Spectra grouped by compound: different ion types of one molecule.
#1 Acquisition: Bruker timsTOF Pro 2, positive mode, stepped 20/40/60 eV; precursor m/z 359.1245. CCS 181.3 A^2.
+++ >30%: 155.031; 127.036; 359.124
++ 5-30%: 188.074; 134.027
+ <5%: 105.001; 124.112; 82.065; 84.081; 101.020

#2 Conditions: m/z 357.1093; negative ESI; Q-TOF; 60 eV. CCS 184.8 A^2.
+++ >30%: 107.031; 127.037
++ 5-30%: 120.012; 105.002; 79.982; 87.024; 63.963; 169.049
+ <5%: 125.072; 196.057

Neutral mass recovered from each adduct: 358.1172 from 359.1245 as [M+H]+; 358.1166 from 357.1093 as [M-H]-.
formula: C16H20F2N2O3S
fragments: from the [M-H]- precursor, 127.037 C7H5F2-, 120.012 C3H6NO2S-, 105.002 C3H5O2S-, 87.024 C7H3-, 79.982 H2NO2S-
smiles: O=C(NC1CCN(S(=O)(=O)C2CC2)CC1)c1ccc(C(F)F)cc1
name: N-[1-(cyclopropanesulfonyl)piperidin-4-yl]-4-(difluoromethyl)benzamide
